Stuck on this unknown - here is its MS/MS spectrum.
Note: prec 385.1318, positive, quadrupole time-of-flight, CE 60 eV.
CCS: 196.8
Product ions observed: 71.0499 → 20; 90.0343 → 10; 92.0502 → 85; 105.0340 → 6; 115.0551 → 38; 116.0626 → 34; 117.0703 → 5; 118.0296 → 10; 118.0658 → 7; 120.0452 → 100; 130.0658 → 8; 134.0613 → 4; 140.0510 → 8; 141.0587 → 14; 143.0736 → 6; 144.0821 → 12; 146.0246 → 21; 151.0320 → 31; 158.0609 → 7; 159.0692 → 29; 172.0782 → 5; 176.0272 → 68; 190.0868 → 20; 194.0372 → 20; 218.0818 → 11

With [M+H]+ as the ion type, we get M = 385.1318 - 1.0073 = 384.1245.
Formula: C21H21ClN2O3, +1.2 ppm, RDBE 12 (one of 140 candidates at 10 ppm).
With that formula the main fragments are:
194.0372 C10H9ClNO+, loss of C11H13NO2
176.0272 C10H7ClN+, loss of C11H15NO3
151.0320 C9H8Cl+, loss of C12H14N2O3
146.0246 C8H4NO2+, loss of C13H18ClNO
120.0452 C7H6NO+, loss of C14H16ClNO2
116.0626 C9H8+, loss of C12H14ClN2O3
115.0551 C9H7+, loss of C12H15ClN2O3
92.0502 C6H6N+, loss of C15H16ClNO3
71.0499 C4H7O+, loss of C17H15ClN2O2
Substructures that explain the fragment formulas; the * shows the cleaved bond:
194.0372 *C(=O)N1CCc2c(Cl)cccc2C1
151.0320 *CCc1c(Cl)cccc1C*
146.0246 *C(=O)Nc1cccc(C(*)=O)c1
92.0502 *Nc1cccc(*)c1
Correct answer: O=C(Nc1cccc(C(=O)N2CCc3c(Cl)cccc3C2)c1)C1CCCO1 with formula C21H21ClN2O3
